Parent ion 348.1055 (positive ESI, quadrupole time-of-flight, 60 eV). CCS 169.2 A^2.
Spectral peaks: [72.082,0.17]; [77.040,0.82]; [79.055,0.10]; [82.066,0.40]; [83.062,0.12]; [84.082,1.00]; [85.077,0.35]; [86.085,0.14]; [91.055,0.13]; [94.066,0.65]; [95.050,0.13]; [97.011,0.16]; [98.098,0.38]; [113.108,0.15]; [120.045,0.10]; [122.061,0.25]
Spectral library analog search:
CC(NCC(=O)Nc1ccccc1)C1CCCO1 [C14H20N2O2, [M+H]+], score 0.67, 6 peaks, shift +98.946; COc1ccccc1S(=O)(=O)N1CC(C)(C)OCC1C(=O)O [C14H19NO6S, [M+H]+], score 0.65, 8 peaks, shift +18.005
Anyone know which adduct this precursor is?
[M+H]+
Formulas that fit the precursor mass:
C12H21Cl2F2N3O2 (+1.0 ppm), C8H16F3N7O3S (-1.5 ppm), C13H21N3O4S2 (+2.5 ppm), C12H26ClNO4S2 (-2.7 ppm); 88 CHNOPSFCl formulas within 10 ppm
Composition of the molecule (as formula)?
C13H21N3O4S2
Which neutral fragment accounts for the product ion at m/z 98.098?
C7H10N2O4S2
Tentative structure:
CNS(=O)(=O)c1ccccc1S(=O)(=O)N1CCC(N(C)C)C1
